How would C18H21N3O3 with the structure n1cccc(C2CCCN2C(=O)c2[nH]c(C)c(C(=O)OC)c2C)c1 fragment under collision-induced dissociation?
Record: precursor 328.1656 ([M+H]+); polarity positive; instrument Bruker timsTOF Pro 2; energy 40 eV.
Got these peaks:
Big peaks (over 30%)	148.0401; 149.1078
Mid-size peaks (5 to 30%)	80.0500; 106.0656; 130.0658; 132.0813; 180.0658
Small peaks (up to 5%)	117.0578; 120.0450; 120.0817; 147.0924; 175.0865; 296.1392
Collision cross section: 185.9
